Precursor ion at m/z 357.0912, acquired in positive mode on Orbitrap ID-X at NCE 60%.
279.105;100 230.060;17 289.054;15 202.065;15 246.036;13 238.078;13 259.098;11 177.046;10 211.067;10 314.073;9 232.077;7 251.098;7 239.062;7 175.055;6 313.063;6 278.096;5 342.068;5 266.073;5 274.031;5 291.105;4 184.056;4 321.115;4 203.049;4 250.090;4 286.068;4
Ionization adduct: [M+H]+. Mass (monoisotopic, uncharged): 356.0840. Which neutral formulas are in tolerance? C18H14ClFN4O (-0.3 ppm), C9H18FN6O4PS (+2.1 ppm), C10H20F3O8P (-2.4 ppm); 66 CHNOPSFCl formulas within 5 ppm. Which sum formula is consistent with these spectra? C18H14ClFN4O. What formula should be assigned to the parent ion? C18H15ClFN4O+. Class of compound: 1,4-benzodiazepines. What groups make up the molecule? methoxy, benzene ring, aryl fluoride, aryl chloride. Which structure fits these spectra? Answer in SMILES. COc1cc2c(cc1F)C(c1ccccc1Cl)=NC1=C(C)NNC1=N2.
